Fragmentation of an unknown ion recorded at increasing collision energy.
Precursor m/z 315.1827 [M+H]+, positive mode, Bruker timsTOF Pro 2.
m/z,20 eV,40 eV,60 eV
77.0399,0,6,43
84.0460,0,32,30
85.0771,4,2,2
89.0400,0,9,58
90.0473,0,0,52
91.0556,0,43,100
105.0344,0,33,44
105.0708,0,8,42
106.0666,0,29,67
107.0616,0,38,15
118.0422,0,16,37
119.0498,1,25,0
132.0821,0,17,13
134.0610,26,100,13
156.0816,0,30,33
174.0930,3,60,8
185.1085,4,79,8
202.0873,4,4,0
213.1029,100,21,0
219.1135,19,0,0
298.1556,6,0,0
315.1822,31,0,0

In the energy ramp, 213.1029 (C13H13N2O+) starts as the base peak and 91.0556 (C7H7+) ends as it.
1. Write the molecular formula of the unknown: C17H22N4O2
2. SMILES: Cc1cc(C)n(Cc2ccc(C(=O)NCCCC(N)=O)cc2)n1
3. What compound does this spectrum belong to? 4-({4-[(3,5-dimethyl-1H-pyrazol-1-yl)methyl]phenyl}formamido)butanamide
